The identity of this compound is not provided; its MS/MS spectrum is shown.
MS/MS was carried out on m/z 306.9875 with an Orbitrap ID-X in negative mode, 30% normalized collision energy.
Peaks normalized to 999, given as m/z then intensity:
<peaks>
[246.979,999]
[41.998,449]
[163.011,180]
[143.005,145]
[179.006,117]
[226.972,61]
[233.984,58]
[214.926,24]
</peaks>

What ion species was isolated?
[M]-
Molecular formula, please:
C9H4F3N3O4S
Molecule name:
CYCLAPOLIN 9
What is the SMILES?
NC(=O)c1sc2c([N+](=O)[O-])cc(C(F)(F)F)cc2[n+]1[O-]
